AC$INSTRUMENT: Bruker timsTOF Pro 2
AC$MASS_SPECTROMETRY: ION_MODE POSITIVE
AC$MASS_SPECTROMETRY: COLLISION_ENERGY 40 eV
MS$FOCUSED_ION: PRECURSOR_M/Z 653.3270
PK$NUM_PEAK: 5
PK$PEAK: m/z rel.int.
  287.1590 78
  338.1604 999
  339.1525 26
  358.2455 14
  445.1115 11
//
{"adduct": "[2M+Na]+", "formula": "C16H21N5O2", "precursor_ion": "C32H42N10NaO4+"}
